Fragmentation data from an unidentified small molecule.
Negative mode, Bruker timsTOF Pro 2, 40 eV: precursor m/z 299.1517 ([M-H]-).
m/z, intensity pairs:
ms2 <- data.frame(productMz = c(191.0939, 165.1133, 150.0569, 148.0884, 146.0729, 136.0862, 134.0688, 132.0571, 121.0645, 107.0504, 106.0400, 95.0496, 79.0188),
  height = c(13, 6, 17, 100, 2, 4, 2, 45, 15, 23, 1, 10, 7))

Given [M-H]-, one obtains M = 299.1517 + 1.0073 = 300.1590 Da.
Candidates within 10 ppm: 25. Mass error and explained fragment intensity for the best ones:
C9H20N10S -1.1 ppm, 99%
C16H20N4O2 +1.2 ppm, 99%
C13H21FN4O3 -2.6 ppm, 100%
Equally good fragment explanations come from C16H20N4O2 and C13H21FN4O3. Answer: C16H20N4O2, with +1.2 ppm error and RDBE 9.
Sub-formulas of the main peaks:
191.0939 C9H11N4O-, loss of C7H8O
165.1133 C8H13N4-, loss of C8H6O2
150.0569 C8H8NO2-, loss of C8H11N3
148.0884 C8H10N3-, loss of C8H9NO2
136.0862 C7H10N3-, loss of C9H9NO2
132.0571 C7H6N3-, loss of C9H13NO2
107.0504 C7H7O-, loss of C9H12N4O
95.0496 C6H7O-, loss of C10H12N4O
79.0188 C5H3O-, loss of C11H16N4O
Observed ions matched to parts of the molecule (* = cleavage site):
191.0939 *C(=O)N1CCCCC1c1n[nH]c(C)n1
165.1133 *N1CCCCC1c1n[nH]c(C)n1
150.0569 *N(*)C(=O)c1ccoc1C1CC1
148.0884 *CCCCC(*)c1n[nH]c(C)n1
Annotated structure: 1-(2-cyclopropylfuran-3-carbonyl)-2-(5-methyl-1H-1,2,4-triazol-3-yl)piperidine (C16H20N4O2), Cc1nc(C2CCCCN2C(=O)c2ccoc2C2CC2)n[nH]1
Remember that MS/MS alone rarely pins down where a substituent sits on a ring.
